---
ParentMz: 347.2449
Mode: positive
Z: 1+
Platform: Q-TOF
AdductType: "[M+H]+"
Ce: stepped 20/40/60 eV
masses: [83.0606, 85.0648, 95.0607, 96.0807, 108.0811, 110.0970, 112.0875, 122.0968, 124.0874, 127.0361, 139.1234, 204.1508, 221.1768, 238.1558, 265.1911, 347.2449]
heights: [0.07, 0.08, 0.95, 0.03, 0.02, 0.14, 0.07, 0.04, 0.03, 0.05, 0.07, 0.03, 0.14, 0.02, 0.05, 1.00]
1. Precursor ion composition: C19H31N4O2+
2. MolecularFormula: C19H30N4O2
3. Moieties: amide, secondary amine, piperidine, imidazole
4. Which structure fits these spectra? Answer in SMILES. Cn1ccnc1CN(C(=O)CC1CCCCO1)C1CC12CCNCC2
5. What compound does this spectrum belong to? N-{6-azaspiro[2.5]octan-1-yl}-N-[(1-methyl-1H-imidazol-2-yl)methyl]-2-(oxan-2-yl)acetamide
